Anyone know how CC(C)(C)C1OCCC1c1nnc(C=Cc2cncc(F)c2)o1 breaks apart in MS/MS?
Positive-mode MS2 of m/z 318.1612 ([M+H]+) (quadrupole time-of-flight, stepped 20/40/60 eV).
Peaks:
• 83.0292(7.7%)
• 96.0247(8.0%) = C5H3FN+
• 110.0404(21.3%)
• 117.0452(5.7%) = C7H5N2+
• 122.0406(8.6%) = C7H5FN+
• 137.0513(12.5%)
• 138.0355(7.5%)
• 147.0357(15.7%)
• 165.0461(18.5%)
• 232.0878(7.1%) = C12H11FN3O+
• 318.1618(100.0%) = C17H21FN3O2+
CCS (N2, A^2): 193.4
